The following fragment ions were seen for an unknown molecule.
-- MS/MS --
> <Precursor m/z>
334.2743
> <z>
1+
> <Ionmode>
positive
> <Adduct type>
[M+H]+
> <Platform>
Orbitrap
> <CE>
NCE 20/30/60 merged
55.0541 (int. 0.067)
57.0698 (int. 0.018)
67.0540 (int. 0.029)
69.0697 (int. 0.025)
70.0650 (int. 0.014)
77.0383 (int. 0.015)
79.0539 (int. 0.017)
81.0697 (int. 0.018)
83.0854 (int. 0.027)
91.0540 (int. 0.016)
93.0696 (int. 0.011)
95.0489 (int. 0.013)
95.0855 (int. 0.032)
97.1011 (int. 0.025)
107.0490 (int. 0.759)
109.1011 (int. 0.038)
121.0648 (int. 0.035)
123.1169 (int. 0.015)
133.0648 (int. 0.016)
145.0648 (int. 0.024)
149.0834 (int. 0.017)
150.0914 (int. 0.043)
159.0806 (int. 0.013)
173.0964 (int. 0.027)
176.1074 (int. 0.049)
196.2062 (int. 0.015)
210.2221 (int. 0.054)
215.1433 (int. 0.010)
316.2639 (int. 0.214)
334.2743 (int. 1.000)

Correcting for [M+H]+, the parent compound comes out at 334.2743 - 1.0073 = 333.2670 Da.
4 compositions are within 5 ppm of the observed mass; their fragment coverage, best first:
C21H35NO2 +0.7 ppm, 96%
C16H36ClN5 +3.3 ppm, 29%
C18H36FNO3 -2.7 ppm, 28%
C14H35N7S -1.3 ppm, 23%
Peak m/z 316.2639 is consistent with C21H34NO+, a subformula of C21H35NO2 but not of C16H36ClN5.
Formula C21H35NO2 matches the most product ion signal (+0.7 ppm, 5 rings plus double bonds).
Main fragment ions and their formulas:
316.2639 C21H34NO+, loss of water (H2O)
210.2221 C14H28N+, loss of C7H8O2
176.1074 C11H14NO+, loss of C10H22O
150.0914 C9H12NO+, loss of C12H24O
109.1011 C8H13+, loss of C13H23NO2
107.0490 C7H7O+, loss of C14H29NO; hydroxybenzyl
55.0541 C4H7+, loss of C17H29NO2
Biosynthetic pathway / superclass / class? Alkaloids > Peptide alkaloids > Simple amide alkaloids
Reported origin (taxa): Pseudallescheria boydii
Name: 4-[(E)-3-Hydroxy-8,10-dimethyl-2-(methylamino)dodec-6-enyl]phenol; Formula: C21H35NO2; SMILES: CCC(C)CC(C)C=CCCC(O)C(Cc1ccc(O)cc1)NC
